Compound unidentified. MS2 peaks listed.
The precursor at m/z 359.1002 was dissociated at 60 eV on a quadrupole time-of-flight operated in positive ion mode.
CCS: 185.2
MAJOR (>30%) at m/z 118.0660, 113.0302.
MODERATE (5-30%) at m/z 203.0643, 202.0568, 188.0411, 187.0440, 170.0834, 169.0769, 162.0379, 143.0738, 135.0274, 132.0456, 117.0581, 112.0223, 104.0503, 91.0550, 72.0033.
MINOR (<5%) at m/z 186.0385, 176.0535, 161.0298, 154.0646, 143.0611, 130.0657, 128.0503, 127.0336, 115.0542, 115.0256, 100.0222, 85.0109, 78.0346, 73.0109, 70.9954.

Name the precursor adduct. [M+H]+. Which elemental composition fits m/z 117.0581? C8H7N+. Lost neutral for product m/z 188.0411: C7H11N2OS. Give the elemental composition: C17H18N4OS2. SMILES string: Cc1csc(CNc2cccc(C(=O)NC(C)c3nccs3)c2)n1.
